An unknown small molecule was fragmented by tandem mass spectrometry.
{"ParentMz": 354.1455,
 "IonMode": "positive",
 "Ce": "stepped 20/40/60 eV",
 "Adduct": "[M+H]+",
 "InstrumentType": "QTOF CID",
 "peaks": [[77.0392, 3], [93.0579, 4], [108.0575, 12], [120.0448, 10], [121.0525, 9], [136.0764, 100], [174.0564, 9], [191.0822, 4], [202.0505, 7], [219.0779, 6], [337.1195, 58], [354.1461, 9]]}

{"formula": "C19H19N3O4", "smiles": "COc1cccc(N2CC(C(=O)Nc3ccc(C(N)=O)cc3)CC2=O)c1"}
